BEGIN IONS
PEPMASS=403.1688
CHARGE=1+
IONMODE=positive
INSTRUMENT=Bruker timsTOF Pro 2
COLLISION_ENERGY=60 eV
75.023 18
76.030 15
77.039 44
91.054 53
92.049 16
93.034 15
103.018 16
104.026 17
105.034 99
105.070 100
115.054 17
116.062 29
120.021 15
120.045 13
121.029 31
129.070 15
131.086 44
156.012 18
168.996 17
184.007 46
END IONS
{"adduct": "[M+H]+", "neutral_mass": "402.1613", "candidate_formulas": "C21H26N2O4S (+0.5 ppm), C13H24F6N2O5 (+6.4 ppm), C13H27FN4O7S (+7.6 ppm); 132 CHNOPSFCl formulas within 10 ppm", "formula": "C21H26N2O4S", "fragments": "184.007 C7H6NO3S+, 156.012 C6H6NO2S+, 131.086 C10H11+, 116.062 C9H8+, 105.070 C8H9+, 105.034 C7H5O+, 91.054 C7H7+, 77.039 C6H5+", "diagnostic_ions": "105.034 = benzoyl; 91.054 = benzyl/tropylium; 77.039 = phenyl", "rdbe": "10", "smiles": "Cc1ccccc1CC(CO)NC(=O)c1cccc(S(=O)(=O)NCC2CC2)c1", "name": "3-[(cyclopropylmethyl)sulfamoyl]-N-[1-hydroxy-3-(2-methylphenyl)propan-2-yl]benzamide"}
